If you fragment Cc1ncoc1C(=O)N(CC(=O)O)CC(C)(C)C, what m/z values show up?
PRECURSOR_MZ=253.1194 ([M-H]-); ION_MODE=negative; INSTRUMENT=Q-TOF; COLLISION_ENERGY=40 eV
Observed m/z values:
abundant [above 30% of base peak]	82.031 [C4H4NO-]
less abundant [5-30%]	84.046 [C4H6NO-] 107.038 114.091 [C6H12NO-] 126.091 [C7H12NO-]
low abundance [below 5%]	140.109 [C8H14NO-]
Ion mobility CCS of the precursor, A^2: 161.3
